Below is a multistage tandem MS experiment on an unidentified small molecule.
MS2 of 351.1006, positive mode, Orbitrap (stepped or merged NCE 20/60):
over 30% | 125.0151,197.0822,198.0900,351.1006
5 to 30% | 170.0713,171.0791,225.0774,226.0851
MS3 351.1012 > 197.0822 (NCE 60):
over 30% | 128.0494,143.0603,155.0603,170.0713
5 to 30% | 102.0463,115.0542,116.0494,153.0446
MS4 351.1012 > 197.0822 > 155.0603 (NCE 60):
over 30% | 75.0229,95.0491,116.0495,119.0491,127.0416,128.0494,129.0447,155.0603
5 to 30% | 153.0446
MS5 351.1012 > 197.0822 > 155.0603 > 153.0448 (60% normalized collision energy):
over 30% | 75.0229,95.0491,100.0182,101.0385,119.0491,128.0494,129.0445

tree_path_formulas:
C19H16ClN4O+ -(C8H7ClO)-> C11H9N4+ -(CH2N2)-> C10H7N2+ -(H2)-> C10H5N2+
adduct: [M+H]+
formula: C19H15ClN4O
smiles: Nc1n[nH]c2cc(-c3ccc(=O)n(Cc4cccc(Cl)c4)c3)ccc12
